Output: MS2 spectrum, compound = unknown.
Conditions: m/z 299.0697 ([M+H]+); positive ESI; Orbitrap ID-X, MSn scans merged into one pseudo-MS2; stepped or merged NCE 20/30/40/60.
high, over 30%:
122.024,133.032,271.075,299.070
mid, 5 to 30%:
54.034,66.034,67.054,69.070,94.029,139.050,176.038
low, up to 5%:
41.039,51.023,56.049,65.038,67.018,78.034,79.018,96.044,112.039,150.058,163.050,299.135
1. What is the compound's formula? C12H14N2O5S
2. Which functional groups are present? carboxylic acid; amide; sulfone; pyridine
3. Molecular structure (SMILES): O=C(NC1CCCS(=O)(=O)C1)c1ccc(C(=O)O)nc1
4. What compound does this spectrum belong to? 5-[(1,1-dioxo-1lambda6-thian-3-yl)carbamoyl]pyridine-2-carboxylic acid
